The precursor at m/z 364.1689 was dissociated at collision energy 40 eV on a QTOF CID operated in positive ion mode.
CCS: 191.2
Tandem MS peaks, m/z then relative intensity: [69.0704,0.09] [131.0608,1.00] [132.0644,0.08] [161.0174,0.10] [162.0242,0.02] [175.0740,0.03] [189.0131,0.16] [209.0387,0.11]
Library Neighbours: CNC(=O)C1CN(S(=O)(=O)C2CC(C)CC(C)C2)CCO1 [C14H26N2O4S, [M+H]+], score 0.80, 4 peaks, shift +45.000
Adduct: [M+H]+
Neutral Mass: 363.1617
Formula: C18H25N3O3S
Rdbe: 8
Smiles: c1c(C#N)cccc1N(CC(=O)NC1CCCCCCC1)S(C)(=O)=O
